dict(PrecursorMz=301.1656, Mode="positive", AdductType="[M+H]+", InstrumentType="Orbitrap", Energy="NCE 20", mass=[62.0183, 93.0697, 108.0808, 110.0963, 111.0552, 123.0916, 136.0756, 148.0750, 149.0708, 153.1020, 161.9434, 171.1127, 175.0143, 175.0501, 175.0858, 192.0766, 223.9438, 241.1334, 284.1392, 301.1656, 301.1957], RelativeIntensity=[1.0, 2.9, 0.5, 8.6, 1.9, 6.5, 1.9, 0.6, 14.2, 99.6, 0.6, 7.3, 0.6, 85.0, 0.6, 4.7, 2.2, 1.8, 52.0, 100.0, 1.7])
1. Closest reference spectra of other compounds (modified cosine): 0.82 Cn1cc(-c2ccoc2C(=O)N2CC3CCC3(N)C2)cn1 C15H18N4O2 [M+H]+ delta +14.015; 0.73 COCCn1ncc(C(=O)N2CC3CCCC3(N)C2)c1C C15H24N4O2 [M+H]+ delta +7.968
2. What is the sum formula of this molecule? C16H20N4O2
3. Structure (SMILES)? Cn1cc(-c2ccoc2C(=O)N2CC3CCCC3(N)C2)cn1
